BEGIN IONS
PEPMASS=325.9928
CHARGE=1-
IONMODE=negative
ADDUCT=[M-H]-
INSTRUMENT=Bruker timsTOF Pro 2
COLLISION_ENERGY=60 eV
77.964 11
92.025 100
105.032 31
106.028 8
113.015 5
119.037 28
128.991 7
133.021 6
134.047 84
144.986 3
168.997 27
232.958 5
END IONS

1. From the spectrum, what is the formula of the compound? C11H7ClFN5O2S
2. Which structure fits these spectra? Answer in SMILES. O=S(=O)(Nc1nc2ncccn2n1)c1cc(F)ccc1Cl
